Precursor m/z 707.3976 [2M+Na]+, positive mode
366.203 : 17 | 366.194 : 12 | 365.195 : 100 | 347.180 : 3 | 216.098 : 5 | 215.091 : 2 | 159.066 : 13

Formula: C19H26N4O2
Precursor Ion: C38H52N8NaO4+
Fragments: 365.195 C19H26N4NaO2+
Smiles: Cc1ccc(C(C)C)cc1OC(C)C(=O)N1CCn2c(C)nnc2C1
Instrument: Bruker timsTOF Pro 2
Collision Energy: stepped 20/40/60 eV
Ccs: 268.5
